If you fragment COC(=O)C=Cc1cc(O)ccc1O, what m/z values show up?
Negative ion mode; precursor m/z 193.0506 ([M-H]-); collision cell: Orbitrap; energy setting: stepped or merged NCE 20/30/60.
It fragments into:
65.0026   9 [C4HO-]
77.0390   2 [C6H5-]
89.0390   3 [C7H5-]
95.0496   5 [C6H7O-]
117.0339   8 [C8H5O-]
123.0444   2
133.0289   37 [C8H5O2-]
161.0241   100 [C9H5O3-]
193.0504   19 [C10H9O4-]
